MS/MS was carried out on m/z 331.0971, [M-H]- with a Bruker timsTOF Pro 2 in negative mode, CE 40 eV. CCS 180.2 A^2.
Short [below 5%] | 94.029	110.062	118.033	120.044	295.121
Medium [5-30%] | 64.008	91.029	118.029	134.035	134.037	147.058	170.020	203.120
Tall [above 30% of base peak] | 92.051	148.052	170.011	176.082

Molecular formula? C16H17ClN4O2
What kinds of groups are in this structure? amide, benzene ring, piperidine, aryl chloride
Identify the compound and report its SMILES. c1(=O)[nH]ncc(N2CCC(C(=O)Nc3ccccc3)CC2)c1Cl
